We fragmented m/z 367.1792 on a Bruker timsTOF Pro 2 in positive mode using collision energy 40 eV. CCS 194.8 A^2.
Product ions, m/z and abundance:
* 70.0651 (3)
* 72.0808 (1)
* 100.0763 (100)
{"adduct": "[M+H]+", "neutral_mass": "366.1710", "precursor_ion": "C19H28ClN2O3+", "formula": "C19H27ClN2O3", "groups": "amide, tertiary amine, benzene ring, morpholine, aryl chloride", "smiles": "c1cc(OC2CCCC2)c(NC(=O)C(C)CN2CCOCC2)cc1Cl"}
